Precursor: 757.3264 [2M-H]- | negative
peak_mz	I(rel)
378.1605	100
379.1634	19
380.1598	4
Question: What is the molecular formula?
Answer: C17H25N5O3S
Question: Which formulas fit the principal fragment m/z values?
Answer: 378.1605 C17H24N5O3S-
Question: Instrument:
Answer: Bruker timsTOF Pro 2
Question: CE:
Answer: 20 eV
Question: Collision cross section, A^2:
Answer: 256.4
